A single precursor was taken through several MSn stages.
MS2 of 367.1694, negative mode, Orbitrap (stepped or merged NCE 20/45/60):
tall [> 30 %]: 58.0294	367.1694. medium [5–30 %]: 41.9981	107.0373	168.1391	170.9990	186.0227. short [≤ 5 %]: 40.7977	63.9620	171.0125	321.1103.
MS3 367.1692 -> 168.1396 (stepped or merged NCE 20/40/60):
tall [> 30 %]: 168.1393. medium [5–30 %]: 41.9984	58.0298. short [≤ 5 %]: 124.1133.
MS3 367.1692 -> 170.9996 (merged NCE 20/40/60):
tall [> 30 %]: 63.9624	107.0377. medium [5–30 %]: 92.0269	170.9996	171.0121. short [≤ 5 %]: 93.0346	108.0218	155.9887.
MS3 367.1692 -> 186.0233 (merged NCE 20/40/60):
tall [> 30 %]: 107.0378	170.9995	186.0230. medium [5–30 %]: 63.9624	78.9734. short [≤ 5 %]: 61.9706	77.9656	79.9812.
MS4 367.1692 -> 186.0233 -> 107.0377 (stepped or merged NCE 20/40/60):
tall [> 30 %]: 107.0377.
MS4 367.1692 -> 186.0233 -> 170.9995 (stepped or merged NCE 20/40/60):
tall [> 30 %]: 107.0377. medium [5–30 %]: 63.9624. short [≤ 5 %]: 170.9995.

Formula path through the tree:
C18H27N2O4S- -(C8H9NO3S)-> C10H18NO-
C18H27N2O4S- -(C12H22NO)-> C6H5NO3S-
C18H27N2O4S- -(C11H19NO)-> C7H8NO3S- -(CH3O2S)-> C6H5NO-
C18H27N2O4S- -(C11H19NO)-> C7H8NO3S- -(CH3)-> C6H5NO3S-
adduct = [M-H]-
formula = C18H28N2O4S
smiles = COc1ccc(S(=O)(=O)NCCC(=O)NC2CCCCCCC2)cc1
